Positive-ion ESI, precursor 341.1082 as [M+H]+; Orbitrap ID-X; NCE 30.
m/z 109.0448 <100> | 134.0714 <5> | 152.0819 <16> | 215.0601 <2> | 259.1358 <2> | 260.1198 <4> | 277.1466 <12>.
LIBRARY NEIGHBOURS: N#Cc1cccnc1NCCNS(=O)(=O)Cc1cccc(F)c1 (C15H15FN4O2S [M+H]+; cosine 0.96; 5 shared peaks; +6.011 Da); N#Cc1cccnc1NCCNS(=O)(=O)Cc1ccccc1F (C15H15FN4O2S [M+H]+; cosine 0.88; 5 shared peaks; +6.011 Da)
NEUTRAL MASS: 340.1005
FORMULA: C14H17FN4O3S
PRECURSOR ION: C14H18FN4O3S+
FRAGMENTS: 152.0819 C7H10N3O+, 134.0714 C7H8N3+, 109.0448 C7H6F+
DIAGNOSTIC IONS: 109.0448 = fluorobenzyl
GROUPS: sulfonamide, benzene ring, aryl fluoride
NAME: 1-(2-fluorophenyl)-N-{[(2R,5S)-5-(1H-1,2,4-triazol-5-yl)oxolan-2-yl]methyl}methanesulfonamide
SMILES: O=S(=O)(Cc1ccccc1F)NCC1CCC(c2ncn[nH]2)O1
